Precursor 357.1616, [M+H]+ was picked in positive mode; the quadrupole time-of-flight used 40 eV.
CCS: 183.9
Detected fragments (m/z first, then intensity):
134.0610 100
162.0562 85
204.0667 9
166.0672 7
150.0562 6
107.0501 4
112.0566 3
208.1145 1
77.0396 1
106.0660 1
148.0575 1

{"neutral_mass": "356.1536", "precursor_ion": "C20H22FN2O3+", "fragments": "204.0667 C11H10NO3+; 166.0672 C9H9FNO+", "formula": "C20H21FN2O3", "rdbe": "11", "groups": "amide, lactam, benzene ring, aryl fluoride", "smiles": "CC(C)N(C(=O)CCN1C(=O)COc2ccccc21)c1ccc(F)cc1"}
